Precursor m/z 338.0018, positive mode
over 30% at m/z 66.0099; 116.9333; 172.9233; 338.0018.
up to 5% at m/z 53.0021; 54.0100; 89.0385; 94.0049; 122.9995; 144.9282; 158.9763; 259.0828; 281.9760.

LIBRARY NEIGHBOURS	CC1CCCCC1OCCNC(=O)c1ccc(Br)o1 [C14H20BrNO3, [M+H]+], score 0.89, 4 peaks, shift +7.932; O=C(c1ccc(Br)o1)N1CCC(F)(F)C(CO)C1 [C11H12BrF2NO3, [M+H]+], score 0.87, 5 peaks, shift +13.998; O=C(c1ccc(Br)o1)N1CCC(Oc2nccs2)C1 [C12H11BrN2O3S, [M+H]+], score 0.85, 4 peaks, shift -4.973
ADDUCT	[M+H]+
FORMULA	C14H12BrNO4
SMILES	CCC(=O)Nc1ccc(OC(=O)c2ccc(Br)o2)cc1
INSTRUMENT	Orbitrap ID-X, MSn scans merged into one pseudo-MS2
COLLISION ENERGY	merged NCE 20/30/40/60
